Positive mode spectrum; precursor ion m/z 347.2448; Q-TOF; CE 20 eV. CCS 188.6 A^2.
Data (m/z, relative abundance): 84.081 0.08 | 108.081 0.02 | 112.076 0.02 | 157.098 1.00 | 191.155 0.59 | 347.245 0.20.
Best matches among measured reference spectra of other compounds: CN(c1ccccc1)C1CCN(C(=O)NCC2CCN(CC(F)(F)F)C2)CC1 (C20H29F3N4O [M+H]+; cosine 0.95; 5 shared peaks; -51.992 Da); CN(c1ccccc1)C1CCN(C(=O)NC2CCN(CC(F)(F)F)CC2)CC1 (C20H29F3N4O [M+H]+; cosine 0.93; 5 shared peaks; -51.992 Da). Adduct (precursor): [M+H]+. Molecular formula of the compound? C19H30N4O2. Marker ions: 84.081 = tetrahydropyridinium (piperidine type). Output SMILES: C1COC(CNC(=O)N2CCC(N(C)c3ccccc3)CC2)CN1C.
